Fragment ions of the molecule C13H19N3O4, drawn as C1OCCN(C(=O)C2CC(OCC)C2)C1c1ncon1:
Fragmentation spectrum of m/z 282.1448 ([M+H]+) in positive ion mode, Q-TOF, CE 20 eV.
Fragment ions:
mz,intensity
81.033,47
85.065,54
86.060,270
99.044,544
127.076,335
139.051,20
156.077,736
165.103,35
166.087,48
182.056,57
191.083,59
208.109,31
236.103,999
282.145,559
